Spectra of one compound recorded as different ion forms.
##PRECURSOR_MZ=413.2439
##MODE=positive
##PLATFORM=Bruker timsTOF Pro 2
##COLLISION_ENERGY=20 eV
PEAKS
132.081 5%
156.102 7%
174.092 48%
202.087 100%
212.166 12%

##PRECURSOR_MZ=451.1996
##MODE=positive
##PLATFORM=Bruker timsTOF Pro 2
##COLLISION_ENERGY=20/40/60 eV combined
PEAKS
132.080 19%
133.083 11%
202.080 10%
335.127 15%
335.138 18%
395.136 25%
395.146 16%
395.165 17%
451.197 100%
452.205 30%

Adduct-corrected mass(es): 412.2366 from 413.2439 as [M+H]+, 412.2364 from 451.1996 as [M+K]+.
{"formula": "C24H32N2O4", "fragments": "from the [M+H]+ precursor, 212.166 C12H22NO2+; 202.087 C12H12NO2+; 174.092 C11H12NO+; 156.102 C8H14NO2+; 132.081 C9H10N+", "smiles": "CC(=O)N1Cc2ccccc2CC1C(=O)N1CC2CCCC2(C(=O)OC(C)(C)C)C1"}
